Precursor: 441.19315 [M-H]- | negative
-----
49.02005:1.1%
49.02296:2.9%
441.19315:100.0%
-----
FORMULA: C26H26N4O3
INSTRUMENT: Orbitrap ID-X
COLLISION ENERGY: NCE 20
